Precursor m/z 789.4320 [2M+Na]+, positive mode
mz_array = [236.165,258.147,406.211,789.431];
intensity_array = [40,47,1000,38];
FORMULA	C22H29N3O3
SMILES	c1cc(-c2noc(CCCC(=O)N3CCCC4CCCCC43)n2)ccc1OC
INSTRUMENT	Bruker timsTOF Pro 2
COLLISION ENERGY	stepped 20/40/60 eV
CCS	273.6
